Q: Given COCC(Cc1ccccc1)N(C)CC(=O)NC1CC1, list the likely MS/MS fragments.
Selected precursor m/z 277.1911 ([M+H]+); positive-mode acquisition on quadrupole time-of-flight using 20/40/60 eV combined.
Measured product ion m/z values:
Major [above 30% of base peak] at m/z 91.055 [C7H7+]	117.071 [C9H9+]	192.139 [C12H18NO+]	277.192 [C16H25N2O2+].
Moderate [5-30%] at m/z 115.055 [C9H7+]	129.103 [C6H13N2O+]	160.113 [C11H14N+]	245.166 [C15H21N2O+].
CCS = 165.3
